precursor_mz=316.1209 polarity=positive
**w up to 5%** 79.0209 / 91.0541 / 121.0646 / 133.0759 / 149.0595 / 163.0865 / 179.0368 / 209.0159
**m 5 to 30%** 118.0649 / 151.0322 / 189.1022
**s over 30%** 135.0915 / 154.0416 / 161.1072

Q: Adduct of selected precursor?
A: [M+H]+
Q: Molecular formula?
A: C17H18ClN3O
Q: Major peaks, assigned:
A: 161.1072 C10H13N2+; 154.0416 C8H9ClN+; 135.0915 C8H11N2+
Q: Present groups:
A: amide; aniline nitrogen; benzene ring; aryl chloride
Q: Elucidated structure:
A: CC(=NNC(=O)C(C)Nc1cccc(Cl)c1)c1ccccc1
Q: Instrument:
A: Orbitrap ID-X
Q: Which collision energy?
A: NCE 30%
